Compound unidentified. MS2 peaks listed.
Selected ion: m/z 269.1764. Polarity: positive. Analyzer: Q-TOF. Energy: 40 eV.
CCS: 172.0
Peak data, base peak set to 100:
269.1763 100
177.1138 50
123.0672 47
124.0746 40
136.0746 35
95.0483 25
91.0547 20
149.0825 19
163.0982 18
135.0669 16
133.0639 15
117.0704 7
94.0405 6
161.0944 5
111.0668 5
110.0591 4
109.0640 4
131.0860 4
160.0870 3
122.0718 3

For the [M+H]+ case the neutral comes to 269.1764 - 1.0073 = 268.1691 Da.
At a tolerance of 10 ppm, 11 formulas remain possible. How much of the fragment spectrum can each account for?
C16H20N4 +1.2 ppm, 100%
C13H21FN4O -3.0 ppm, 99%
C15H25ClN2 -5.6 ppm, 6%
C15H24O4 +6.2 ppm, 6%
Highest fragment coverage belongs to C16H20N4, which deviates by +1.2 ppm and has RDBE 9.
Annotated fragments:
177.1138 C9H13N4+, loss of toluene (C7H8)
149.0825 C7H9N4+, loss of C9H12
136.0746 C6H8N4+, loss of C10H13
124.0746 C5H8N4+, loss of C11H13
123.0672 C5H7N4+, loss of C11H14
95.0483 C4H5N3+, loss of C12H16N
91.0547 C7H7+, loss of C9H14N4; benzyl/tropylium
Annotated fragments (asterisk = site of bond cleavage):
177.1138 *C1CCN(c2ccnc(N)n2)CC1
95.0483 *c1ccnc(N)n1
91.0547 *Cc1ccccc1
Everything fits Nc1nccc(N2CCC(Cc3ccccc3)CC2)n1, a C16H20N4 molecule.
